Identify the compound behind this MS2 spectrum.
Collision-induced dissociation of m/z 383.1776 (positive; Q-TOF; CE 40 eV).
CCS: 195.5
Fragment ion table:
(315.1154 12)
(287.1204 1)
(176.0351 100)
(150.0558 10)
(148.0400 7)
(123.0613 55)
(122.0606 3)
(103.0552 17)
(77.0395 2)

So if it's [M+H]+, the molecule itself is 383.1776 - 1.0073 = 382.1703 Da.
86 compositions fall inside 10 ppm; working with C22H23FN2O3 (+2.8 ppm; RDBE 12).
Fragments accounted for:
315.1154 C17H16FN2O3+, loss of C5H8
176.0351 C9H6NO3+, loss of C13H18FN
123.0613 C8H8F+, loss of C14H16N2O3
Solution: N-cyclopentyl-N-[2-(4-fluorophenyl)ethyl]-3-oxo-3,4-dihydro-2H-1,4-benzoxazine-7-carboxamide (C22H23FN2O3), SMILES O=C1COc2cc(C(=O)N(CCc3ccc(F)cc3)C3CCCC3)ccc2N1.
